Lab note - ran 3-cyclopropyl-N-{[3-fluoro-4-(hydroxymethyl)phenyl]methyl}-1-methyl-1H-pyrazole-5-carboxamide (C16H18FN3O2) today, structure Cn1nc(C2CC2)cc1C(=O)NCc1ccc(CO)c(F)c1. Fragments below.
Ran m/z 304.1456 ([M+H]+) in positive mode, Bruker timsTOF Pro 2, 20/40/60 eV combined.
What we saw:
large (>30%)	304.146 [C16H19FN3O2+], 149.071 [C8H9N2O+], 109.045 [C7H6F+], 286.136 [C16H17FN3O+]
medium (5-30%)	111.061 [C7H8F+], 95.061 [C5H7N2+], 91.054 [C7H7+], 123.092 [C7H11N2+]
Collision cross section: 180.9
